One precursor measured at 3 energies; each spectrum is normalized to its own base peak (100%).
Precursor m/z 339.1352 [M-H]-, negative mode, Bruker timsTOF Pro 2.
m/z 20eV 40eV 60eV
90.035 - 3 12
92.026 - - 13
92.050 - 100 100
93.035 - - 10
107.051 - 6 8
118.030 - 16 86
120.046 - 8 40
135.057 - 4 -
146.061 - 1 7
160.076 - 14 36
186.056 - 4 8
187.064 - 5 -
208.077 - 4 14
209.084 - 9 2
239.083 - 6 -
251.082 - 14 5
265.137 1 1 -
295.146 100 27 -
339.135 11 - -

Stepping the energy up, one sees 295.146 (C18H19N2O2-) lose its lead to 92.050 (C6H6N-).
Predicted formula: C19H20N2O4. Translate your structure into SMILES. COc1ccc(C(NC(=O)c2ccc(C(=O)O)c(C)n2)C2CC2)cc1. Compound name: 6-{[cyclopropyl(4-methoxyphenyl)methyl]carbamoyl}-2-methylpyridine-3-carboxylic acid.
